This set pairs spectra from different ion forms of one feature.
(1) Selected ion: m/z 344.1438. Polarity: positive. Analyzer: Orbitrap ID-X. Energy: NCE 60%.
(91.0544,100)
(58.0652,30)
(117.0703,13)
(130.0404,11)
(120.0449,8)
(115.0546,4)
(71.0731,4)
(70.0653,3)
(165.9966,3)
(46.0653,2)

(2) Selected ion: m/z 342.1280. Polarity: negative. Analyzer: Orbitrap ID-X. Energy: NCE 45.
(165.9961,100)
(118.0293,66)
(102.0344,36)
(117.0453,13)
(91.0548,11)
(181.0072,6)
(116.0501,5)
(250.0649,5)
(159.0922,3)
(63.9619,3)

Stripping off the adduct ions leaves 343.1365 from 344.1438 as [M+H]+; 343.1353 from 342.1280 as [M-H]-.
Candidate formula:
C18H21N3O2S
Which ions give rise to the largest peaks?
from the [M+H]+ precursor, 117.0703 C9H9+; 115.0546 C9H7+; 91.0544 C7H7+; 71.0731 C4H9N+; 58.0652 C3H8N+
SMILES:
CN(C)CC(Cc1ccccc1)NS(=O)(=O)c1ccc(C#N)cc1
